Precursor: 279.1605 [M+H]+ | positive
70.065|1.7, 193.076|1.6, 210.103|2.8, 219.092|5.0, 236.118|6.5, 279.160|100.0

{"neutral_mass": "278.1531", "formula": "C17H18N4", "smiles": "c1ccc2c(c1)N=C(N1CCNCC1)c1ccccc1N2", "name": "DREADD agonist 21", "instrument": "Orbitrap ID-X", "collision_energy": "NCE 20"}
